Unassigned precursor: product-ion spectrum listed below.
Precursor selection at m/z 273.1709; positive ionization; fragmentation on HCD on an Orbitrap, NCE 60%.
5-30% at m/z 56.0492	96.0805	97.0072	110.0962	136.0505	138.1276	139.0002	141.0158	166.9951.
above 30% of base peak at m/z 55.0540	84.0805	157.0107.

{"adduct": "[M+H]+", "formula": "C15H20N4O", "smiles": "n1(C2CCCN(CC3CC3)C2)c(=O)[nH]c2cccnc21"}
